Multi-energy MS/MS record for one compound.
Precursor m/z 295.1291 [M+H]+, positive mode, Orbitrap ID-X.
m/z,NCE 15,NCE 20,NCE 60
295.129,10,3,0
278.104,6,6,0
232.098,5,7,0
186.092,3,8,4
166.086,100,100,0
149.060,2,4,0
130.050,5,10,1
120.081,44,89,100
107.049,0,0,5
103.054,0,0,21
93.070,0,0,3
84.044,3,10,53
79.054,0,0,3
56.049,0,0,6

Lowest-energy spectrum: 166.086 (C9H12NO2+) on top. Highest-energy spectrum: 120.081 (C8H10N+) on top.
{"fragments": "166.086 C9H12NO2+, 120.081 C8H10N+, 103.054 C8H7+, 84.044 C4H6NO+", "formula": "C14H18N2O5", "smiles": "NC(CCC(=O)NC(Cc1ccccc1)C(=O)O)C(=O)O", "name": "H-gamma-glu-phe-oh", "reported_from": "Allium sativum, Allium cepa"}
